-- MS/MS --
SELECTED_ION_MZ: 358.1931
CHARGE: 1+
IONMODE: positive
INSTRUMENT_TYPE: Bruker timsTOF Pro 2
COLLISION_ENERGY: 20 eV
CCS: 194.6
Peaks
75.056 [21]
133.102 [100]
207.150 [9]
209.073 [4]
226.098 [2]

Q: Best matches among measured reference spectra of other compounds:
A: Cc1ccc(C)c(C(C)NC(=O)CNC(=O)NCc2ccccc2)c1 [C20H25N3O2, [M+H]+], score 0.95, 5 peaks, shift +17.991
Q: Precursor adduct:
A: [M+H]+
Q: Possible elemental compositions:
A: C20H24FN3O2 (+1.6 ppm), C10H22F3N9O2 (+2.7 ppm), C14H26F3N3O4 (-4.8 ppm), C15H30F2NO4P (-6.2 ppm), C10H28N7O5P (-8.8 ppm); 48 CHNOPSFCl formulas within 10 ppm
Q: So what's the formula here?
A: C20H24FN3O2
Q: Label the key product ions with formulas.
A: 209.073 C10H10FN2O2+, 207.150 C12H19N2O+, 133.102 C10H13+, 75.056 C2H7N2O+
Q: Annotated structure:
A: Cc1ccc(C)c(C(C)NC(=O)CNC(=O)NCc2ccc(F)cc2)c1
